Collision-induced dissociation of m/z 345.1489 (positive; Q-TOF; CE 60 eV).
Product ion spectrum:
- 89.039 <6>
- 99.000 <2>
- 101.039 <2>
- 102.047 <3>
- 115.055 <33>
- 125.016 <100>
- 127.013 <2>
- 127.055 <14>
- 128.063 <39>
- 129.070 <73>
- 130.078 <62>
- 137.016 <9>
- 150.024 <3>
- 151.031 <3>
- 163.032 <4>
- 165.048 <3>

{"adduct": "[M+H]+", "formula": "C18H21ClN4O", "smiles": "Clc1ccccc1CC1(C(=O)NCc2nnc(C)n2C2CC2)CC1"}
